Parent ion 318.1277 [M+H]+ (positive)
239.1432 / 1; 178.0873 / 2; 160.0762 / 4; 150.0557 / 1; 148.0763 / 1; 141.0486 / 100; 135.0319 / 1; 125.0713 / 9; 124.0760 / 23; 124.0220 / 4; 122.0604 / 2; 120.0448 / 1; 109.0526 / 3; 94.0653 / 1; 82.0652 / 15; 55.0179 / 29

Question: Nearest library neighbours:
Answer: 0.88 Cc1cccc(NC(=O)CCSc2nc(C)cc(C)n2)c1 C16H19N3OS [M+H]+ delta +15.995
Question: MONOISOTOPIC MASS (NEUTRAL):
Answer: 317.1198
Question: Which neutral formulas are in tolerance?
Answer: C10H25Cl2N5S (-1.1 ppm), C16H19N3O2S (+2.0 ppm), C15H21ClFNO3 (+3.2 ppm), C11H20ClN7S (+4.7 ppm); 23 CHNOPSFCl formulas within 5 ppm
Question: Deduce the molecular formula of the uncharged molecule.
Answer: C16H19N3O2S
Question: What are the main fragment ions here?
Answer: 160.0762 C10H10NO+; 141.0486 C6H9N2S+; 124.0760 C7H10NO+; 124.0220 C6H6NS+; 82.0652 C5H8N+; 55.0179 C3H3O+
Question: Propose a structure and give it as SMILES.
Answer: COc1ccccc1NC(=O)CCSc1nc(C)cc(C)n1
Question: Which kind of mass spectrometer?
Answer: Orbitrap ID-X
Question: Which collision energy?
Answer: NCE 60%
